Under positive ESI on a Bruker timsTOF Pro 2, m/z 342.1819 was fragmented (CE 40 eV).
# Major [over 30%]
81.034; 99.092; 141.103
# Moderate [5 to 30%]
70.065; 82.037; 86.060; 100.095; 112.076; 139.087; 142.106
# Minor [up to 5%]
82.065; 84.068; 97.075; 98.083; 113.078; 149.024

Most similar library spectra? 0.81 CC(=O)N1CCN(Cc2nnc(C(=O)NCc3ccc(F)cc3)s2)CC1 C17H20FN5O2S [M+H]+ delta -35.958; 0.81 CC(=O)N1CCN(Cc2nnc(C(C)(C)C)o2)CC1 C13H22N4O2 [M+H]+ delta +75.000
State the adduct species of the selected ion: [M+H]+
Elemental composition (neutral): C19H23N3O3
Annotate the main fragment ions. 141.103 C7H13N2O+, 139.087 C7H11N2O+, 112.076 C6H10NO+, 99.092 C5H11N2+, 97.075 C5H9N2+, 86.060 C4H8NO+, 81.034 C5H5O+, 70.065 C4H8N+
Number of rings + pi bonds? 10
Which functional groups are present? amide; tertiary amine; benzene ring; piperazine; furan
Translate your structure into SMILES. CC(=O)N1CCN(CC(=O)N(Cc2ccco2)c2ccccc2)CC1
What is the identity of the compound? 2-(4-acetylpiperazin-1-yl)-N-[(furan-2-yl)methyl]-N-phenylacetamide
